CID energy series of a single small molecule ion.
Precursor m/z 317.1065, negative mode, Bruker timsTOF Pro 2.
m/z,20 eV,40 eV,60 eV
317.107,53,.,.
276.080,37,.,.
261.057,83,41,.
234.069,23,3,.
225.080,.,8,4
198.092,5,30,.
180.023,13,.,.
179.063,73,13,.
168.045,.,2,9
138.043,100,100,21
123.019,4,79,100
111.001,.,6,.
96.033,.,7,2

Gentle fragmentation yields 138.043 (C6H6N2O2-) as the main ion, while stronger fragmentation makes 123.019 (C5H3N2O2-) the main ion.
Which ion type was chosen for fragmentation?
[M-H]-
Assign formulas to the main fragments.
276.080 C15H15ClNO2-; 261.057 C14H12ClNO2-; 180.023 C9H7ClNO-; 179.063 C11H12Cl-; 138.043 C6H6N2O2-; 123.019 C5H3N2O2-
Give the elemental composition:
C17H19ClN2O2
Output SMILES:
Cc1noc(C)c1NC(=O)C1(c2cccc(Cl)c2)CCCC1
